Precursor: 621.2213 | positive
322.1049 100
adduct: [2M+Na]+
neutral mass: 299.1158
formula: C17H17NO4
instrument: Bruker timsTOF Pro 2
collision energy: 40 eV
ccs: 244.2
